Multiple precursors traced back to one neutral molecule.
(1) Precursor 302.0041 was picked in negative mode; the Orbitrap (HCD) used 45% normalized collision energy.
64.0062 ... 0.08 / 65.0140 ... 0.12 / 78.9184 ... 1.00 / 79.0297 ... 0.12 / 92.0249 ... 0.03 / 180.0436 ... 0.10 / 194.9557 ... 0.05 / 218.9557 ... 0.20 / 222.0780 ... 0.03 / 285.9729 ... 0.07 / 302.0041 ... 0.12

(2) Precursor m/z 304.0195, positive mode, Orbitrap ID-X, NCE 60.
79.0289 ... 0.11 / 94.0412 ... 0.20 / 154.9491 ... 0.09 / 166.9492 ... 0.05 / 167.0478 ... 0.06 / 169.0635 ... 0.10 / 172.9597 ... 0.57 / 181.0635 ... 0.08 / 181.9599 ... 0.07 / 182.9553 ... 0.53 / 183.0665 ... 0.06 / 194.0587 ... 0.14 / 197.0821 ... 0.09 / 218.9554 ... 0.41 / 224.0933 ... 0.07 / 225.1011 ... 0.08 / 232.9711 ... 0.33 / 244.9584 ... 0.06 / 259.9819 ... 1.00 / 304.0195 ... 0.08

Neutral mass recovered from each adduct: 303.0114 from 302.0041 as [M-H]-, 303.0122 from 304.0195 as [M+H]+.
Question: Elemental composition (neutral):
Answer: C12H10BrN5
Question: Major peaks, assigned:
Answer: from the [M-H]- precursor, 285.9729 C11H5BrN5-; 78.9184 Br-
Question: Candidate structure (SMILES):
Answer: CNc1ncnc2c1cnn2-c1cccc(Br)c1
